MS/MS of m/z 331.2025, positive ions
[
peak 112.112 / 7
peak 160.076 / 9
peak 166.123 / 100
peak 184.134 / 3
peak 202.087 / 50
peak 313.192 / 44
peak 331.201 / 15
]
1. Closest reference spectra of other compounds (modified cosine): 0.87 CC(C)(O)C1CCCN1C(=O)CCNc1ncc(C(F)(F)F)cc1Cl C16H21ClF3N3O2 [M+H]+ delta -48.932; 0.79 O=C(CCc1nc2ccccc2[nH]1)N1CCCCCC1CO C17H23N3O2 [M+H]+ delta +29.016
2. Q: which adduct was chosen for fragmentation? [M+H]+
3. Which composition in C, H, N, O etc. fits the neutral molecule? C19H26N2O3
4. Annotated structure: C1CC(C(C)(C)O)N(C(=O)CCN2C(=O)CCc3ccccc32)C1
5. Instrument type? Bruker timsTOF Pro 2
6. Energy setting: 20 eV
7. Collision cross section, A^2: 179.4
